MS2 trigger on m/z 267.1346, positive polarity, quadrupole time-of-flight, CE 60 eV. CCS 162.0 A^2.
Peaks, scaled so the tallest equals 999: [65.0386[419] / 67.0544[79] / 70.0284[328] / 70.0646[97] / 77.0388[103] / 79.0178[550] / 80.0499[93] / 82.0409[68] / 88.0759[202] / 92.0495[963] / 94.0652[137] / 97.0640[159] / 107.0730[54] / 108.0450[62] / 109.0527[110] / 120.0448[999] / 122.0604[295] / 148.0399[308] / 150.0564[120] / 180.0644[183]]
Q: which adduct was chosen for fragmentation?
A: [M+H]+
Q: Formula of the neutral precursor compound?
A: C13H18N2O4
Q: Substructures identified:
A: ester; amide; methoxy; morpholine
Q: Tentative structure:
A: COC(=O)c1c(C)[nH]c(C(=O)N2CCOCC2)c1C
